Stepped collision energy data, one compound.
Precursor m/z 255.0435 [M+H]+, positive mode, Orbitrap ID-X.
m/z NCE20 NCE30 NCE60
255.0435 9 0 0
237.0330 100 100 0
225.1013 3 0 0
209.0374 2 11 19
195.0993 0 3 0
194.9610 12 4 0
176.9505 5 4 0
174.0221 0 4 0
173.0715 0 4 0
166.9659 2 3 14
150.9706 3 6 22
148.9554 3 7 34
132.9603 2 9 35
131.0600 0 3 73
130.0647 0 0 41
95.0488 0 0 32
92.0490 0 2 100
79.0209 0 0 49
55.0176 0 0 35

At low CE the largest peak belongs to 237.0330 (C10H9N2O3S+); by high CE, 92.0490 (C6H6N+) is largest.
Major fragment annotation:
237.0330 C10H9N2O3S+, 209.0374 C9H9N2O2S+, 131.0600 C8H7N2+, 130.0647 C9H8N+, 92.0490 C6H6N+, 55.0176 C3H3O+
Provide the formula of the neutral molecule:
C10H10N2O4S
Write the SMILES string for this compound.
O=C(O)CCC1=NS(=O)(=O)c2ccccc2N1
